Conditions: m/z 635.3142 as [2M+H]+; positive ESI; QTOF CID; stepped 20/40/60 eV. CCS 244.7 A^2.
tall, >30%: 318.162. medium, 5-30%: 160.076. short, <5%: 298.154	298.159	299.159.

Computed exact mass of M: 317.1540. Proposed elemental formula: C17H20FN3O2. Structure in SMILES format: COc1cnc2ccccc2c1C(=O)N1CCNCC(C)(F)C1.
